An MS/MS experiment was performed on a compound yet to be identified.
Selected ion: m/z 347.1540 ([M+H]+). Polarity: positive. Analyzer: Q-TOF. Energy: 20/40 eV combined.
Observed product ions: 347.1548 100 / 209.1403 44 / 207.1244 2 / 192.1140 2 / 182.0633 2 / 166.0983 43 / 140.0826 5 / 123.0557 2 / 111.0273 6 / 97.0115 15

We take [M+H]+, so the intact neutral weighs 347.1540 - 1.0073 = 346.1467 Da.
Candidate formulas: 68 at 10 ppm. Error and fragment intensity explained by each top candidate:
C10H22N10S2 -0.9 ppm, 100%
C17H22N4O2S +1.1 ppm, 100%
C12H17F3N8O -2.9 ppm, 100%
C12H23ClN8S +3.6 ppm, 100%
C14H20F2N4O4 +4.2 ppm, 100%
The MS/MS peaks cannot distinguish C17H22N4O2S from C10H22N10S2. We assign C17H22N4O2S (+1.1 ppm error, RDBE 9).
Fragment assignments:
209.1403 C10H17N4O+, loss of C7H6OS
166.0983 C8H12N3O+, loss of C9H11NOS
140.0826 C6H10N3O+, loss of C11H13NOS
111.0273 C6H7S+, loss of C11H16N4O2
97.0115 C5H5S+, loss of C12H18N4O2
Answer: C17H22N4O2S, COc1cc(C)nc(N2CCN(C(=O)CCc3ccsc3)CC2)n1
